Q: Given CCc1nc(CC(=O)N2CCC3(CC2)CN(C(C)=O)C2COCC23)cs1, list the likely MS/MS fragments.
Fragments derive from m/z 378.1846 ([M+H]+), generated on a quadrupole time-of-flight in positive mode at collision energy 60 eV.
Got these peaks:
ions = [(70.9956, 16), (94.0661, 2), (95.0859, 2), (96.0813, 4), (108.0808, 3), (110.0970, 2), (122.0973, 16), (124.1130, 5), (126.0381, 100), (136.1126, 2), (140.1082, 5), (148.1135, 3), (152.1077, 4), (153.1399, 3), (154.0332, 8), (154.1234, 9), (166.1237, 26), (183.1500, 53), (225.1605, 27)]
CCS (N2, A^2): 182.7
